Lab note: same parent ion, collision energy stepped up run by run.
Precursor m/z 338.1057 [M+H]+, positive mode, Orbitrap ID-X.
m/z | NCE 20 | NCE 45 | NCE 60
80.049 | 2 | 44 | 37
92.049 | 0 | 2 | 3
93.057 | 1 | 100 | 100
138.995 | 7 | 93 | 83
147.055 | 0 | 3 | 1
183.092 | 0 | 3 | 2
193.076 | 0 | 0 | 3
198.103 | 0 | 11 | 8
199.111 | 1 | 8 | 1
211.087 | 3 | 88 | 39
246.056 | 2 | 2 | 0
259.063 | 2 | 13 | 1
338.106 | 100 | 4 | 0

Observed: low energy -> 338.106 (C19H17ClN3O+) base peak; high energy -> 93.057 (C6H7N+) base peak.
Major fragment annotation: 259.063 C14H12ClN2O+, 211.087 C13H11N2O+, 198.103 C12H12N3+, 138.995 C7H4ClO+, 93.057 C6H7N+, 80.049 C5H6N+. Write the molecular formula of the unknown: C19H16ClN3O. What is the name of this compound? 2-chloro-N-{3-[(4-pyridinylmethyl)amino]phenyl}benzamide. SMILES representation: O=C(Nc1cccc(NCc2ccncc2)c1)c1ccccc1Cl.
